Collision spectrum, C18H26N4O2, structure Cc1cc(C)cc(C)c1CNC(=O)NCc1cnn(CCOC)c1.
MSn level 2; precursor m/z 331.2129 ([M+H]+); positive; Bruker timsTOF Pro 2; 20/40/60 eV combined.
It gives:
81.046  8 = C4H5N2+, 95.061  11 = C5H7N2+, 105.071  12 = C8H9+, 127.088  100 = C6H11N2O+, 133.102  88 = C10H13+, 139.088  42 = C7H11N2O+, 182.094  67 = C8H12N3O2+, 331.214  13 = C18H27N4O2+
CCS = 187.0
